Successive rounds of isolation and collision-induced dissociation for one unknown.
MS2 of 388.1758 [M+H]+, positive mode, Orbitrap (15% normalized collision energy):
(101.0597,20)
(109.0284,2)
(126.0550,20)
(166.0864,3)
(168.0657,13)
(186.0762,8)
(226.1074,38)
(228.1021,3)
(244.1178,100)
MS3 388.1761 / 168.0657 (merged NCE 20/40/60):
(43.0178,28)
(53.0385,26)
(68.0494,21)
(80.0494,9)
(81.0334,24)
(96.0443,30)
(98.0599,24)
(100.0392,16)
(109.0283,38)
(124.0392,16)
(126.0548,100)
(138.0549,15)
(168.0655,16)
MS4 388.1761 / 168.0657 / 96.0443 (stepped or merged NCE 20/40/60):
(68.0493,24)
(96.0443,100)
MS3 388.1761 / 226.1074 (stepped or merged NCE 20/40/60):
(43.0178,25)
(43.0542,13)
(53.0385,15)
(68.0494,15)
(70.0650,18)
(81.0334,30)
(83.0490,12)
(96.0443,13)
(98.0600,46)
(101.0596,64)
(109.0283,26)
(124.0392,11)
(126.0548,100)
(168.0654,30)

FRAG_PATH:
C21H26NO6+, minus C13H16O3 gives C8H10NO3+, minus C3H4O2 gives C5H6NO+
C21H26NO6+, minus C10H10O2 gives C11H16NO4+
1. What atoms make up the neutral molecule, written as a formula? C21H25NO6
2. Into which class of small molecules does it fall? Organoheterocyclic compounds / Pyranodioxins
3. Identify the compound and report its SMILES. c1cccc2cccc(OC3OC4COC(C)(C)OC4C(O)C3NC(C)=O)c12
